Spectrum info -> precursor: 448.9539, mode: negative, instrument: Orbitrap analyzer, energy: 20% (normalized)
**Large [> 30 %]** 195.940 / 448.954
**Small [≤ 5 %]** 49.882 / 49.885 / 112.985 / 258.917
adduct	[M-H]-
formula	C14H10BrF3N4O3S
fragments	258.917 C7H4BrN2O2S-
groups	amide; nitrile; sulfonamide; benzene ring; pyrazole; trifluoromethyl; aryl bromide
smiles	N#Cc1cc(Br)cc(S(=O)(=O)NC(=O)Cc2ccn(CC(F)(F)F)n2)c1
